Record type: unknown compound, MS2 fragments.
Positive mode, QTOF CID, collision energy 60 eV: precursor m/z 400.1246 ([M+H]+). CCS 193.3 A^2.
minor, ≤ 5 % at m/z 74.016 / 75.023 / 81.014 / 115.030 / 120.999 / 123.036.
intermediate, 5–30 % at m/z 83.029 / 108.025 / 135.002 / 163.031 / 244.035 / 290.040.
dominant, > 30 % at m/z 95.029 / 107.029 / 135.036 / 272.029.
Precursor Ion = C19H19FN5O2S+
Formula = C19H18FN5O2S
Smiles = O=C(NC)C1CCCN1C(=O)c1nc(-c2cccs2)n(-c2cccc(F)c2)n1
Name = (2S)-1-[1-(3-fluorophenyl)-5-(thiophen-2-yl)-1H-1,2,4-triazole-3-carbonyl]-N-methylpyrrolidine-2-carboxamide
